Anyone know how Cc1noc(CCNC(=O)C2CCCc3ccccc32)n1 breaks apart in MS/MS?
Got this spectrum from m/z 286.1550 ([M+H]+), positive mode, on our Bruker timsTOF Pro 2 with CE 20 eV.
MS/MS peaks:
TALL [above 30% of base peak]: 131.0859 [C10H11+] | MEDIUM [5-30%]: 286.1553 [C16H20N3O2+]	176.1074 [C11H14NO+]	128.0822 [C5H10N3O+] | SHORT [below 5%]: 111.0559 [C5H7N2O+]	99.0557 [C4H7N2O+]
